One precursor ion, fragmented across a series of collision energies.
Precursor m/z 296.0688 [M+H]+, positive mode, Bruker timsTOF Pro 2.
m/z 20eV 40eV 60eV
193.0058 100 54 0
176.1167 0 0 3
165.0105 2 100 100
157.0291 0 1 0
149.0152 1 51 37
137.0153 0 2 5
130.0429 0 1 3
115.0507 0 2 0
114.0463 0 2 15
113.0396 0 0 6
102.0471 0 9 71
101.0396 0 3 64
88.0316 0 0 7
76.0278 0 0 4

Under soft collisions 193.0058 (C10H6ClO2+) leads; under hard collisions 165.0105 (C9H6ClO+) leads.
1. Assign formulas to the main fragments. 193.0058 C10H6ClO2+, 165.0105 C9H6ClO+, 149.0152 C9H6Cl+, 114.0463 C9H6+, 102.0471 C8H6+, 101.0396 C8H5+
2. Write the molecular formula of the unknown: C14H14ClNO4
3. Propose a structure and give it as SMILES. CN(C(=O)C1=Cc2cc(Cl)ccc2OC1)C(C)C(=O)O
